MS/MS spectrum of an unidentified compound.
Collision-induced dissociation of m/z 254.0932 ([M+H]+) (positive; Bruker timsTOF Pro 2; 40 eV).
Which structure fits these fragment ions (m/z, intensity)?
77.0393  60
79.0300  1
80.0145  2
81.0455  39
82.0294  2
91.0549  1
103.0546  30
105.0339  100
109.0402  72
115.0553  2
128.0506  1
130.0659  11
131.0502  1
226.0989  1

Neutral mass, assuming [M+H]+: 254.0932 - 1.0073 = 253.0859 Da.
Elemental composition C14H11N3O2 (+3.1 ppm, RDBE 11), picked from 16 formulas within 10 ppm.
Which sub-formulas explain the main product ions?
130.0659 C9H8N+, loss of C5H4N2O2
109.0402 C5H5N2O+, loss of C9H7NO
81.0455 C4H5N2+, loss of C10H7NO2
77.0393 C6H5+, loss of C8H7N3O2; phenyl
Product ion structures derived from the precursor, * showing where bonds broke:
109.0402 *Cn1ncccc1=O
77.0393 *c1ccccc1
Conclusion: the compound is c1(-c2ccccc2)cc(Cn2ncccc2=O)no1, formula C14H11N3O2.
